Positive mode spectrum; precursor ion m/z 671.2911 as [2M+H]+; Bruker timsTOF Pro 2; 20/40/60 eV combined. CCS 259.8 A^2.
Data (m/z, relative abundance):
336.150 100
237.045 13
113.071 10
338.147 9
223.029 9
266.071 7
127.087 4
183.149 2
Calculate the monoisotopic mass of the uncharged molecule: 335.1416
Formula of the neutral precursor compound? C15H21N5O2S
What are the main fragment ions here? 266.071 C10H12N5O2S+; 127.087 C6H11N2O+; 113.071 C5H9N2O+
Assigned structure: CN1CCN(C(=O)c2nnc(-c3cscn3)o2)CC1C(C)(C)C
